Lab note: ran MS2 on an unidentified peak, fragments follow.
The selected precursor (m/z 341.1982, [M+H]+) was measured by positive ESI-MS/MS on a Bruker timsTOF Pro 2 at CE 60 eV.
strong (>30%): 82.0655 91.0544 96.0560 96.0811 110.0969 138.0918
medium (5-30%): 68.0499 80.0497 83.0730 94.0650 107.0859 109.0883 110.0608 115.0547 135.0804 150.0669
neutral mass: 340.1899
formula: C19H24N4O2
rdbe: 10
smiles: Cc1ccc(OCCN2CCC(C(=O)Nc3ncccn3)CC2)cc1
